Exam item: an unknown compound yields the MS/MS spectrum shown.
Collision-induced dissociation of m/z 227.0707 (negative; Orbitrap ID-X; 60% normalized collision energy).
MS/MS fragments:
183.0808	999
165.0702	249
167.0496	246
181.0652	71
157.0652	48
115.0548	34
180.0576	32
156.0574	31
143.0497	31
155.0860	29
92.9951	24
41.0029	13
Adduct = [M-H]-
Formula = C14H12O3
Smiles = O=C(O)C1COc2ccc3ccccc3c2C1
